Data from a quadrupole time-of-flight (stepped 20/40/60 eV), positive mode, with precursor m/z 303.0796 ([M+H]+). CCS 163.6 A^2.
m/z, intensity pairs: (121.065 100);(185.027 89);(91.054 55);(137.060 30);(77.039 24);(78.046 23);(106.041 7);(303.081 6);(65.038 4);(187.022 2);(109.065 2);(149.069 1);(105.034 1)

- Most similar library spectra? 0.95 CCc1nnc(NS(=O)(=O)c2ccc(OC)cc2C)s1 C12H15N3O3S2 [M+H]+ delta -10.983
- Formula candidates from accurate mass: C15H14N2O3S (-0.6 ppm), C10H15ClN6OS (+2.2 ppm), C8H19N2O6PS (+7.2 ppm); 60 CHNOPSFCl formulas within 10 ppm
- Composition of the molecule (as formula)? C15H14N2O3S
- Major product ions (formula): 185.027 C8H9O3S+, 121.065 C8H9O+, 91.054 C7H7+
- Which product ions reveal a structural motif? 77.039 = phenyl
- Enter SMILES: COc1ccc(S(=O)(=O)n2cnc3ccccc32)c(C)c1
